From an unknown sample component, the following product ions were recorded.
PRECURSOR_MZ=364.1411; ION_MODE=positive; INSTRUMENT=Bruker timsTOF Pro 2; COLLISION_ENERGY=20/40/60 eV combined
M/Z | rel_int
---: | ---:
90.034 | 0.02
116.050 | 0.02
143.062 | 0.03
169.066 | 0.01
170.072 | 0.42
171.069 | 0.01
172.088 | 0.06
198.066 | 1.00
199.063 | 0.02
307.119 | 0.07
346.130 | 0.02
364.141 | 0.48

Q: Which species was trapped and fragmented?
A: [M+H]+
Q: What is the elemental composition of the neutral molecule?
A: C19H17N5O3
Q: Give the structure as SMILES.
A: NC(=O)COc1cccc(NC(=O)c2ccc(Nc3ncccn3)cc2)c1
